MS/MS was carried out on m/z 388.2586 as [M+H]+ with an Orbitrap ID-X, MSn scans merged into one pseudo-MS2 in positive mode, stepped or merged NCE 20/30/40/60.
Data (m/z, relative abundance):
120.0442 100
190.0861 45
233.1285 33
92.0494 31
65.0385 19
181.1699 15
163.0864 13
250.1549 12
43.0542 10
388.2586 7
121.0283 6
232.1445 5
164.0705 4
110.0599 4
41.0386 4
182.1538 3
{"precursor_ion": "C22H34N3O3+", "fragments": "233.1285 C13H17N2O2+; 190.0861 C11H12NO2+; 120.0442 C7H6NO+", "formula": "C22H33N3O3", "rdbe": "8", "groups": "amide, benzene ring", "smiles": "CC(C)C(=O)Nc1ccc(C(=O)NCCNC(=O)CCC2CCCCC2)cc1"}
